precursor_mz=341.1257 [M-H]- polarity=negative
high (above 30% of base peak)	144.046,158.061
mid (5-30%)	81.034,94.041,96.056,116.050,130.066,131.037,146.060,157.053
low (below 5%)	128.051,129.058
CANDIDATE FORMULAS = C17H18N4O4 (+0.5 ppm), C10H24ClN6O3P (-1.8 ppm), C14H28ClO5P (-9.7 ppm); 66 CHNOPSFCl formulas within 10 ppm
FORMULA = C17H18N4O4
FRAGMENTS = 158.061 C10H8NO-, 146.060 C9H8NO-, 144.046 C9H6NO-, 130.066 C9H8N-, 116.050 C8H6N-, 96.056 C4H6N3-, 94.041 C4H4N3-, 81.034 C5H5O-
RDBE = 11
SMILES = O=C(O)Cn1ccc(NC(=O)CCC2Cc3ccccc3NC2=O)n1
INSTRUMENT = Bruker timsTOF Pro 2
COLLISION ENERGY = 60 eV
CCS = 173.6
